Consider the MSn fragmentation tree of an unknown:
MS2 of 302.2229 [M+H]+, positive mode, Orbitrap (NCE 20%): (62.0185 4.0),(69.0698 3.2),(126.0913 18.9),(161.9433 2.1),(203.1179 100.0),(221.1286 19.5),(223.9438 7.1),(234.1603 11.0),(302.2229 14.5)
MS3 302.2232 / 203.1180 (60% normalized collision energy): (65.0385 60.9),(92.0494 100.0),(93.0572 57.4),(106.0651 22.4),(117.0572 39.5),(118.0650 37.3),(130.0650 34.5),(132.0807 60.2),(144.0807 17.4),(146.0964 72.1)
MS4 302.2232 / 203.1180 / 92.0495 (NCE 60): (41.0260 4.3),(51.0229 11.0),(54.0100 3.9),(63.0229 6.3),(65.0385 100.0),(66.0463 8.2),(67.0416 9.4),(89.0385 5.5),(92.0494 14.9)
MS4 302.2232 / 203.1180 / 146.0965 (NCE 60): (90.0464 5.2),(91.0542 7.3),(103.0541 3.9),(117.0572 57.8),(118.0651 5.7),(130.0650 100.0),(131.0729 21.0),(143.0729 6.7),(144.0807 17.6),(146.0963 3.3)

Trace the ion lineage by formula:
C18H28N3O+, minus C6H13N gives C12H15N2O+, minus C6H9NO gives C6H6N+
C18H28N3O+, minus C6H13N gives C12H15N2O+, minus C2H3NO gives C10H12N+
Q: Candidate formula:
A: C18H27N3O
Q: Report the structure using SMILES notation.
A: CN(C(=O)N1CCC(Cc2cccnc2)CC1)C1CCCC1
